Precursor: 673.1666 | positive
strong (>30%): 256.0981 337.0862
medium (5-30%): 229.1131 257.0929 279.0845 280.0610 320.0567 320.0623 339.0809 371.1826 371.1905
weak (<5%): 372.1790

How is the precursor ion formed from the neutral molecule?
[2M+H]+
Write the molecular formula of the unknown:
C15H16N2O5S
Peak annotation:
256.0981 C15H14NO3+
Which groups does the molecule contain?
amide, methoxy, sulfonamide, benzene ring
Write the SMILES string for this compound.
COCC(=O)Nc1ccc(Oc2ccc(S(N)(=O)=O)cc2)cc1
Which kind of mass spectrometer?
Bruker timsTOF Pro 2
Which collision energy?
40 eV
CCS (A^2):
257.2
